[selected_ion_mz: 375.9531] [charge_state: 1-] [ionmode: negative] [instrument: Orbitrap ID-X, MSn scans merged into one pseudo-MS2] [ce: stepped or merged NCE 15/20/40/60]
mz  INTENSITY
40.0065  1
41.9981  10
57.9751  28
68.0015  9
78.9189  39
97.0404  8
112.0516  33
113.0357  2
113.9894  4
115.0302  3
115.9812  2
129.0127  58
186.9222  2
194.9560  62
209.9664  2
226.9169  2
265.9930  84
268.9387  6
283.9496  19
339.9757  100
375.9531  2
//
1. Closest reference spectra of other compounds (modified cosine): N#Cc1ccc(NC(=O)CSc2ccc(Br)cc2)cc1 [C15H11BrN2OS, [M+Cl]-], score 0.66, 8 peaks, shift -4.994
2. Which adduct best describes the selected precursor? [M+Cl]-
3. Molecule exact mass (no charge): 340.9834
4. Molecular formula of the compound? C12H12BrN3O2S
5. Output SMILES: CCc1nnc(SCC(=O)Nc2cccc(Br)c2)o1
6. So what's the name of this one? N-(3-bromophenyl)-2-[(5-ethyl-1,3,4-oxadiazol-2-yl)sulfanyl]acetamide
